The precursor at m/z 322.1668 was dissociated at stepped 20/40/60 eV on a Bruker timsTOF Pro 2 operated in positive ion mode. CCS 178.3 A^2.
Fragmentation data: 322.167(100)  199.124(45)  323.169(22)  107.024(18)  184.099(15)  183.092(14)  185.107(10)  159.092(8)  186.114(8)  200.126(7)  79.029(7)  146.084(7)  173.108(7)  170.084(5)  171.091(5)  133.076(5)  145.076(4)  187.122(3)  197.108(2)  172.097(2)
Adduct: [M+H]+
Formula: C18H19N5O
Fragments: 199.124 C13H15N2+, 185.107 C12H13N2+, 184.099 C12H12N2+, 183.092 C12H11N2+, 107.024 C5H3N2O+
Groups: amide, benzene ring, piperidine, imidazole, pyrimidine
Smiles: Cc1ccc2[nH]c(C3CCCN(C(=O)c4cncnc4)C3)nc2c1
